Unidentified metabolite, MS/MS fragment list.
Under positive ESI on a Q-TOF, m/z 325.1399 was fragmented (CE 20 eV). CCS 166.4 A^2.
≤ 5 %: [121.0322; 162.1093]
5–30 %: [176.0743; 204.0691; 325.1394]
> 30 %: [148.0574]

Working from [M+H]+: M = 325.1399 - 1.0073 = 324.1326 Da.
The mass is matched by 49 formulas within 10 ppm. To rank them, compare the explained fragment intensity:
C11H16F4N6O +1.4 ppm, 100%
C13H22F2N2O3S +2.2 ppm, 100%
C14H15F3N6 +4.9 ppm, 100%
C13H17FN6O3 -6.1 ppm, 100%
Both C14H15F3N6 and C13H22F2N2O3S rationalize the MS/MS pattern to the same extent, and the correct formula is C13H22F2N2O3S (+2.2 ppm, RDBE 3).
Peak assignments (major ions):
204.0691 C8H14NO3S+, loss of C5H9F2N
176.0743 C7H14NO2S+, loss of C6H9F2NO
148.0574 C6H8F2NO+, loss of C7H15NO2S
121.0322 C4H9O2S+, loss of C9H14F2N2O
Our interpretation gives N-cyclopropyl-4,4-difluoro-N-(1-methanesulfonylpropan-2-yl)piperidine-1-carboxamide (C13H22F2N2O3S): CC(CS(C)(=O)=O)N(C(=O)N1CCC(F)(F)CC1)C1CC1
